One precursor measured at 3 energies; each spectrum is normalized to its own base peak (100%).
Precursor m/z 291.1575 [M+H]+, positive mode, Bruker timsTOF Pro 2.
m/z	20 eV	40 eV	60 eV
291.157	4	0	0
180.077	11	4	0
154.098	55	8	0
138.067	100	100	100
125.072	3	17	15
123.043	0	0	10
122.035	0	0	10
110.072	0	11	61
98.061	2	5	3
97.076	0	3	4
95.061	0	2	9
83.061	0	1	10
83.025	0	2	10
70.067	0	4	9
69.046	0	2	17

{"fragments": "180.077 C8H10N3O2+; 154.098 C7H12N3O+; 138.067 C6H8N3O+; 125.072 C6H9N2O+; 122.035 C5H4N3O+; 110.072 C5H8N3+; 83.061 C4H7N2+; 69.046 C3H5N2+", "formula": "C13H18N6O2", "smiles": "Cc1noc(C2CCN(C(=O)Nc3cc(C)n(C)n3)C2)n1"}
